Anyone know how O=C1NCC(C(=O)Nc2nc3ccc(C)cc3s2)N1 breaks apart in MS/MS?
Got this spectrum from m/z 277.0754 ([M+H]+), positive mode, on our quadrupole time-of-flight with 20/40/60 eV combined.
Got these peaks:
strong (>30%): 191.028 165.049 248.049
medium (5-30%): 277.076 85.040 164.017 232.054 150.025 123.027 193.024
weak (<5%): 136.022 138.037
CCS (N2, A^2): 157.2
